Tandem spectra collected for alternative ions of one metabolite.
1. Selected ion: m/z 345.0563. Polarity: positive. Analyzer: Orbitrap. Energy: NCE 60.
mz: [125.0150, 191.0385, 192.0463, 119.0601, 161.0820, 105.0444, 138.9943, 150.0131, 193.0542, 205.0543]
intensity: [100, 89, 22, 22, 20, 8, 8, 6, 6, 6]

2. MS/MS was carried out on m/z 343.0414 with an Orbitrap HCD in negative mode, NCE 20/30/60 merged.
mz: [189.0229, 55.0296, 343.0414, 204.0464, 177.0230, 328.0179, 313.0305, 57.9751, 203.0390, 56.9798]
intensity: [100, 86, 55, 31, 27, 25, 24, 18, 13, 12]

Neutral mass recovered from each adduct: 344.0490 from 345.0563 as [M+H]+; 344.0487 from 343.0414 as [M-H]-.
Formula	C16H13ClN4OS
Fragments	from the [M-H]- precursor, 328.0179 C15H9ClN4OS-, 313.0305 C15H10ClN4S-, 203.0390 C9H7N4S-, 56.9798 C2HS-
Smiles	c1ncccc1-c1nnc(SCC(=O)c2ccc(Cl)cc2)n1C
